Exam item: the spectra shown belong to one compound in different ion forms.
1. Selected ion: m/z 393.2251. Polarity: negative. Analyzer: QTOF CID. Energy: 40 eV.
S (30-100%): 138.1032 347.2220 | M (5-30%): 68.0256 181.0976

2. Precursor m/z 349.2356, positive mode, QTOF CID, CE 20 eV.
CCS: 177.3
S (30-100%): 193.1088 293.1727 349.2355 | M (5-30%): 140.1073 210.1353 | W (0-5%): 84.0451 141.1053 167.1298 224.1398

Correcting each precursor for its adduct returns 348.2269 from 393.2251 as [M+HCOO]-; 348.2283 from 349.2356 as [M+H]+.
Formula	C17H28N6O2
Fragments	from the [M+HCOO]- precursor, 347.2220 C17H27N6O2-, 181.0976 C9H13N2O2-, 138.1032 C7H12N3-, 68.0256 C2H2N3-
Smiles	CC(C)(C)N1CC(NC(=O)N2CCC(Cn3cncn3)CC2)CC1=O
Name	N-(1-tert-butyl-5-oxopyrrolidin-3-yl)-4-[(1H-1,2,4-triazol-1-yl)methyl]piperidine-1-carboxamide
